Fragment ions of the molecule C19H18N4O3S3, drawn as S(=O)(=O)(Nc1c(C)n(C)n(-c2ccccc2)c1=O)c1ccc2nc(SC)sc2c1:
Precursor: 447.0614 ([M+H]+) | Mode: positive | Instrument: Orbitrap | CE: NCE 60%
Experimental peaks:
ProductMz, INTENSITY
42.0337, 17
56.0492, 26
57.0570, 18
83.0600, 100
84.0679, 50
202.0976, 14
